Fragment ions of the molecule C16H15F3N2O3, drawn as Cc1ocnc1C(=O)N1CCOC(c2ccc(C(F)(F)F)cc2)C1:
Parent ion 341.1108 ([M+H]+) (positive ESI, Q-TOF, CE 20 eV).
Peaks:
strong (>30%): 110.0245 153.0668 214.0847 [C11H11F3N+] 341.1116 [C16H16F3N2O3+]
medium (5-30%): 154.0507 [C7H8NO3+]
weak (<5%): 177.0521 [C8H8F3O+] 197.0577 [C11H8F3+] 321.1054 [C16H15F2N2O3+] 323.1012 [C16H14F3N2O2+]
